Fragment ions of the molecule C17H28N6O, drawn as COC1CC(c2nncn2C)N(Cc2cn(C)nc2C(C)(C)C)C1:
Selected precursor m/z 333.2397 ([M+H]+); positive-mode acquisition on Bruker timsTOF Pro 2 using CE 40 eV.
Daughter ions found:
97.076, 75 <C5H9N2+>
109.076, 175
151.123, 1000 <C9H15N2+>
CCS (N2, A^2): 260.5
